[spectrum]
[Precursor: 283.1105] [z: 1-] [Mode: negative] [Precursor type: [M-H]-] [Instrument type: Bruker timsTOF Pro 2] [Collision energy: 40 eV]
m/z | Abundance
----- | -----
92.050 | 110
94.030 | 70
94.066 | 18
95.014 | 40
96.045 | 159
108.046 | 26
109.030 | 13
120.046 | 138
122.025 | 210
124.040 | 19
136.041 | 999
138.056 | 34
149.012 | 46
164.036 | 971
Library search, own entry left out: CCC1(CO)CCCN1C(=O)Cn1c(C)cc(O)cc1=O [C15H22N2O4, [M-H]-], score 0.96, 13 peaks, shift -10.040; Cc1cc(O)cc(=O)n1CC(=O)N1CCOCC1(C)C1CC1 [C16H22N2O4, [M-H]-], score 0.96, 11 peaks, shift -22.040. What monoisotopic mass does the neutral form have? 284.1172. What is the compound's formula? C13H17FN2O4. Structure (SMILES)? Cc1cc(O)cc(=O)n1CC(=O)N1CC(F)CC1CO.
